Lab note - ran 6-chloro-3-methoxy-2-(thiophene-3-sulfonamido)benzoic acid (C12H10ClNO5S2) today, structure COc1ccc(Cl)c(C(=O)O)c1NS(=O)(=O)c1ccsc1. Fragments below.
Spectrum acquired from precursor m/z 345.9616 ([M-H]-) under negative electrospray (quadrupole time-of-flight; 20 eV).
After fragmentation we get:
**M 5-30%** 222.9865
**S >30%** 286.9485,301.9723
CCS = 174.8
